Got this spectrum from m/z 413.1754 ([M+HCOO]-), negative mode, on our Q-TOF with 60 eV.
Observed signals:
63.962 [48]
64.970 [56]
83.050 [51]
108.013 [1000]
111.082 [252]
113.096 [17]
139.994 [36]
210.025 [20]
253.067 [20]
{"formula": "C18H28N2O4S", "smiles": "CN(C)S(=O)(=O)c1cccc(C(=O)NCCOC2CCCCCC2)c1"}
